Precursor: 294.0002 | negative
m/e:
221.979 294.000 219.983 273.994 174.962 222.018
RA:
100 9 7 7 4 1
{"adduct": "[M-H]-", "formula": "C10H11ClFNO4S", "fragments": "273.994 C10H9ClNO4S-; 174.962 C6H4ClO2S-", "neutral_losses": "FH (hydrogen fluoride) to 273.994", "smiles": "C(CC(=O)O)N(C)S(=O)(=O)c1ccc(Cl)cc1F", "instrument": "Orbitrap ID-X", "collision_energy": "NCE 15%"}
